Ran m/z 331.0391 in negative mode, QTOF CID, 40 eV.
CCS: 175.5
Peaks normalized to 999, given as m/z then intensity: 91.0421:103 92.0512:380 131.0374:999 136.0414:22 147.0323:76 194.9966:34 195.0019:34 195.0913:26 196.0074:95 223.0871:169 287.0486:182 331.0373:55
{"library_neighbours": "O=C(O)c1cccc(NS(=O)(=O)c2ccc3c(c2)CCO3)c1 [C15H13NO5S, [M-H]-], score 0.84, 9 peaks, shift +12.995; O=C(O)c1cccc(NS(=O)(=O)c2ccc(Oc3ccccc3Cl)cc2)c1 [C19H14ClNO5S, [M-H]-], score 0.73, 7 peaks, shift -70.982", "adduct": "[M-H]-", "formula": "C15H12N2O5S", "precursor_ion": "C15H11N2O5S-", "name": "3-(2-oxo-2,3-dihydro-1H-indole-5-sulfonamido)benzoic acid", "smiles": "O=C1Cc2cc(S(=O)(=O)Nc3cccc(C(=O)O)c3)ccc2N1"}
